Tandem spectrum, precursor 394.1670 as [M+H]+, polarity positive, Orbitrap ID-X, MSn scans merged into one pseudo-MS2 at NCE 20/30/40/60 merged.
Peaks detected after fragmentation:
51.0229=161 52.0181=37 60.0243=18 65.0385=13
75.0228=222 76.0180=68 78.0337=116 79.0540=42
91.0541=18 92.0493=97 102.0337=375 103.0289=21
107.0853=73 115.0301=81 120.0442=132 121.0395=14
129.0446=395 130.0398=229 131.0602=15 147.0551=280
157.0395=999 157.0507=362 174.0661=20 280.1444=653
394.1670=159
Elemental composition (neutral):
C21H20FN5O2
Any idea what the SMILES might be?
O=C(c1ccc2nccnc2c1)N1CC2CCCC2(COc2ncc(F)cn2)C1
